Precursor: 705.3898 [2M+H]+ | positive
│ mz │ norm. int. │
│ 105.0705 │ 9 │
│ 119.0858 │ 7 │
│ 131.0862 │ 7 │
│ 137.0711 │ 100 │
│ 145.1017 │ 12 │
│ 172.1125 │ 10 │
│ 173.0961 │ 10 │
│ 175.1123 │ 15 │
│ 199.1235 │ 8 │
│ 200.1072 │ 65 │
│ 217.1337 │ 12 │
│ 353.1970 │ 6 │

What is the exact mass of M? 352.1899. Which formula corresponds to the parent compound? C20H24N4O2. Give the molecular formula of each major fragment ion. 217.1337 C13H17N2O+, 175.1123 C12H15O+, 137.0711 C7H9N2O+. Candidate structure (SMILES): Cc1ccc(C2(c3noc(-c4cc(C(C)C)[nH]n4)n3)CCOCC2)cc1. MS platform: Bruker timsTOF Pro 2. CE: 60 eV. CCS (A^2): 259.6.
